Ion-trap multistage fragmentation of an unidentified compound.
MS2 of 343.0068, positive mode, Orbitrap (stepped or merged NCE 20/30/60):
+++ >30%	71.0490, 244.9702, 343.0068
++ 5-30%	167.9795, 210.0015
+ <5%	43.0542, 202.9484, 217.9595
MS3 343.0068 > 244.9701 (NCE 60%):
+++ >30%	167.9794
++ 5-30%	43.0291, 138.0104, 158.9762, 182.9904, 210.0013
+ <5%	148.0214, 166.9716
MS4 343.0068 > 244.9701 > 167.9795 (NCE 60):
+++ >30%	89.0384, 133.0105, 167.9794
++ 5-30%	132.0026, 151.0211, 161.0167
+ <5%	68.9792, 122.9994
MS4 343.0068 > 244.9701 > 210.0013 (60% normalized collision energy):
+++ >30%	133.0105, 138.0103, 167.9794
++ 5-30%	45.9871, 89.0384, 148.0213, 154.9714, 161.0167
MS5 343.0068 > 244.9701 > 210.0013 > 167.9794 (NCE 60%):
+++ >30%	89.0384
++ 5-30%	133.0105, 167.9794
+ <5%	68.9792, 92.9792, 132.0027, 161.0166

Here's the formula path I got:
C14H13Cl2N2O2S+ -(C5H6O2)-> C9H7Cl2N2S+ -(Cl)-> C9H7ClN2S+ -(CH2N2)-> C8H5ClS+
Precursor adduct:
[M+H]+
Chemical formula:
C14H12Cl2N2O2S
SMILES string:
O=C(Nc1nc(-c2ccc(Cl)cc2Cl)cs1)C1CCCO1
